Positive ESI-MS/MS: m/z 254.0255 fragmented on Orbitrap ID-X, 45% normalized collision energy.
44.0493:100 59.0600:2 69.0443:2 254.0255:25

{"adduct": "[M+H]+", "formula": "C9H8ClN5S", "class": "Organoheterocyclic compounds > Benzothiadiazoles", "smiles": "Clc1ccc2nsnc2c1NC1=NCCN1", "name": "tizanidine"}
